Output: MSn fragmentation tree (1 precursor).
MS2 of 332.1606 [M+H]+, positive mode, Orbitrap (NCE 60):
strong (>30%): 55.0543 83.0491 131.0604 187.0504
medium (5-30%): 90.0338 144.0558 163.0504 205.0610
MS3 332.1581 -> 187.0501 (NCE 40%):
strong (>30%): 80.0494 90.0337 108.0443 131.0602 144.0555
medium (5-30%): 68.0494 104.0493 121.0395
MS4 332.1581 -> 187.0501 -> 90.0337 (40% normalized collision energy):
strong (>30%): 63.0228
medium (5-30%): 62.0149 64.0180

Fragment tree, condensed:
C17H22N3O4+ -(C7H15NO2)-> C10H7N2O2+ -(C4H3NO2)-> C6H4N+
Question: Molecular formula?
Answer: C17H21N3O4
Question: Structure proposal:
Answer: CCOC1COCCC1NC(=O)c1cccn2c(=O)cc(C)nc12
